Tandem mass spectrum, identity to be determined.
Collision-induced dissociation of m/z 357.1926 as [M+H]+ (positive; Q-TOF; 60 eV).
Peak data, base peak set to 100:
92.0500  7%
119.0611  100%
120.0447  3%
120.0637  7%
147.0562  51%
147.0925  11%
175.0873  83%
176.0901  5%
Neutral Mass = 356.1848
Precursor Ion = C19H25N4O3+
Fragments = 175.0873 C10H11N2O+, 147.0925 C9H11N2+, 147.0562 C8H7N2O+, 119.0611 C7H7N2+, 92.0500 C6H6N+
Formula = C19H24N4O3
Rdbe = 10
Groups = amide, lactam, benzene ring, piperidine, imidazole
Smiles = CCn1c(=O)n(CC(=O)N2CCCC3C(=O)N(C)CC32)c2ccccc21
